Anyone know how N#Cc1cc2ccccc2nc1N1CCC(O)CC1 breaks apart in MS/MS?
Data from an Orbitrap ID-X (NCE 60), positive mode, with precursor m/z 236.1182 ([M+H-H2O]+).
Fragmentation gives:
**strong** 97.0072; 128.0491 [C9H6N+]; 153.0443 [C10H5N2+]; 155.0599 [C10H7N2+]; 182.0711 [C11H8N3+]; 208.0872 [C13H10N3+]
